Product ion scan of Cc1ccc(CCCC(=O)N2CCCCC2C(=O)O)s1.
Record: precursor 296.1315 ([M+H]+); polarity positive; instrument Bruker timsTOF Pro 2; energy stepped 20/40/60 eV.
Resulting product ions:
77.0387, Intensität 4 (C6H5+)
78.0461, Intensität 2 (C6H6+)
84.0810, Intensität 43 (C5H10N+)
91.0548, Intensität 3
97.0110, Intensität 7 (C5H5S+)
105.0703, Intensität 5
111.0270, Intensität 58 (C6H7S+)
113.0229, Intensität 3 (C5H5O3+)
115.0546, Intensität 2
125.0426, Intensität 12 (C7H9S+)
130.0871, Intensität 54 (C6H12NO2+)
134.0190, Intensität 6 (C8H6S+)
139.0581, Intensität 15 (C8H11S+)
149.0426, Intensität 15 (C9H9S+)
167.0535, Intensität 100 (C9H11OS+)
169.0495, Intensität 6
296.1309, Intensität 2 (C15H22NO3S+)
Collision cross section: 165.4
